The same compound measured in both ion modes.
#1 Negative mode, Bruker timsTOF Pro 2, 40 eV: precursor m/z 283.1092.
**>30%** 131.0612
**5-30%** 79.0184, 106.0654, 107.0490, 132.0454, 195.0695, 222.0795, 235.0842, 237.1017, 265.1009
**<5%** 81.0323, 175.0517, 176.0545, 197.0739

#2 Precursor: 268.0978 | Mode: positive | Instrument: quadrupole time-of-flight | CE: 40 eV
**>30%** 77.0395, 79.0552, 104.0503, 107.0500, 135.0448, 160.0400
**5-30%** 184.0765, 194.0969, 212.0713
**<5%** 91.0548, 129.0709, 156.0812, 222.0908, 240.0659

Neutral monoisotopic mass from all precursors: 284.1165 from 283.1092 as [M-H]-; 284.1171 from 268.0978 as [M+H-NH3]+.
1. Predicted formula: C16H16N2O3
2. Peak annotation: from the [M+H-NH3]+ precursor, 160.0400 C9H6NO2+; 135.0448 C8H7O2+; 107.0500 C7H7O+; 79.0552 C6H7+; 77.0395 C6H5+
3. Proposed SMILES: Cc1ccc(C(N)=O)c(NC(=O)c2ccoc2C2CC2)c1
